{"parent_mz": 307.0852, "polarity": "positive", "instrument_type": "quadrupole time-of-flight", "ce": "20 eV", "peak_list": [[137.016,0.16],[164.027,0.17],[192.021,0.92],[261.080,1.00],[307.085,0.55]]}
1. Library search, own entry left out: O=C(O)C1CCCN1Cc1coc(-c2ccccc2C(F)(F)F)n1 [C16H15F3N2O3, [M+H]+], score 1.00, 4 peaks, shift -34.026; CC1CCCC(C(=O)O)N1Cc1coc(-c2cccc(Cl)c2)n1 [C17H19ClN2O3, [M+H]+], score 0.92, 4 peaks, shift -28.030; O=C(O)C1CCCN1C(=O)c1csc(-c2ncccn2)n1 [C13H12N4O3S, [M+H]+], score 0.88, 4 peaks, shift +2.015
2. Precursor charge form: [M+H]+
3. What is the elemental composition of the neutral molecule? C15H15ClN2O3
4. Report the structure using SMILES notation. O=C(O)C1CCCN1Cc1coc(-c2cccc(Cl)c2)n1
